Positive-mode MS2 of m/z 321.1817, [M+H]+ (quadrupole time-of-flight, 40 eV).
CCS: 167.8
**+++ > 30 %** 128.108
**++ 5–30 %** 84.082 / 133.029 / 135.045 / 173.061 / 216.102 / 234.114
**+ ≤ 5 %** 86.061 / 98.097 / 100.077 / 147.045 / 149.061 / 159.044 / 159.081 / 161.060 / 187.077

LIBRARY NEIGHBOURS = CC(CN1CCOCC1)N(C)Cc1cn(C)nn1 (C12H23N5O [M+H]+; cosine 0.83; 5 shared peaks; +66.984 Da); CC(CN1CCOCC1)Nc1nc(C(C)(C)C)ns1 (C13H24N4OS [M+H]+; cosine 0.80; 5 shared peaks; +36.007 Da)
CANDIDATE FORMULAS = C17H24N2O4 (+2.5 ppm), C15H29FN2S2 (-3.7 ppm), C15H21FN6O (-5.2 ppm), C7H23ClF2N10 (-6.1 ppm); 26 CHNOPSFCl formulas within 10 ppm
FORMULA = C17H24N2O4
GROUPS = carboxylic acid, tertiary amine, benzene ring, morpholine
NAME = 4-[1-(morpholin-4-yl)propan-2-yl]-2,3,4,5-tetrahydro-1,4-benzoxazepine-9-carboxylic acid
SMILES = CC(CN1CCOCC1)N1CCOc2c(cccc2C(=O)O)C1
